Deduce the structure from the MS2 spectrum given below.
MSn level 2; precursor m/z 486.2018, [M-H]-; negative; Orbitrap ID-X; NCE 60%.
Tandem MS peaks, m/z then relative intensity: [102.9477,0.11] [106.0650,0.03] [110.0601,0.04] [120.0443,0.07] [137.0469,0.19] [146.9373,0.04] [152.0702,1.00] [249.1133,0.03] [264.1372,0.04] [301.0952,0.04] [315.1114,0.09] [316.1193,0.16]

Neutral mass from [M-H]-: 486.2018 + 1.0073 = 487.2091 Da.
Accurate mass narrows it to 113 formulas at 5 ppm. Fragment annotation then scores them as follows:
C21H26FN9O4 -0.2 ppm, 92%
C22H30N7O4P -1.3 ppm, 92%
C28H29N3O5 -3.4 ppm, 92%
Coverage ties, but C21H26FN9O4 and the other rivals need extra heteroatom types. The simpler C28H29N3O5 is right (-3.4 ppm; RDBE 16).
Working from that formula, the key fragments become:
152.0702 C8H10NO2-, loss of C20H18N2O3
120.0443 C7H6NO-, loss of C21H22N2O4
110.0601 C6H8NO-, loss of C22H20N2O4
106.0650 C7H8N-, loss of C21H20N2O5
Assigned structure c1cc(C(C)C)ccc1C1C(=C(O)c2c(C)[nH]c(C(=O)OC)c2C)C(=O)C(=O)N1Cc1cccnc1; molecular formula C28H29N3O5.
